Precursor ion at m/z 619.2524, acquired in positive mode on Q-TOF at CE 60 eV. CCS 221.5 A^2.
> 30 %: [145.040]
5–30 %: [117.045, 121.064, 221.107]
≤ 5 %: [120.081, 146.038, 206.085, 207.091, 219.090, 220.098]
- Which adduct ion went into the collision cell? [2M+H]+
- So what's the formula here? C16H15N5O2
- What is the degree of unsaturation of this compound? 12
- Groups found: amide, alcohol, benzene ring
- Give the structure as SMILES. O=C(NCc1cccc(CO)c1)c1cccc(-n2cnnn2)c1
